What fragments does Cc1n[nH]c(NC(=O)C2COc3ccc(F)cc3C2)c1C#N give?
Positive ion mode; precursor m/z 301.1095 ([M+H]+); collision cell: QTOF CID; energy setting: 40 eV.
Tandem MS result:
77.0393 | 6
103.0545 | 57 [C8H7+]
109.0454 | 4 [C7H6F+]
123.0621 | 100 [C8H8F+]
125.0404 | 3 [C7H6FO+]
133.0461 | 5 [C9H6F+]
135.0668 | 8 [C6H7N4+]
149.0449 | 4
151.0557 | 44 [C9H8FO+]
159.0670 | 7 [C8H7N4+]
